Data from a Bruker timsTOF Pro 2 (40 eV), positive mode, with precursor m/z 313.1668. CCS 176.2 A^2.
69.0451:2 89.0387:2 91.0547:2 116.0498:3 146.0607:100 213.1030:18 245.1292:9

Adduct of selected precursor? [M+H]+. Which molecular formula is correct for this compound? C17H20N4O2. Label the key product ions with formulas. 245.1292 C14H17N2O2+, 213.1030 C13H13N2O+, 146.0607 C9H8NO+. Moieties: methoxy, tertiary amine, nitrile, benzene ring, pyrrolidine, imidazole. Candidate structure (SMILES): COc1cc(CN2CC(OC)CC2c2ncc[nH]2)ccc1C#N.
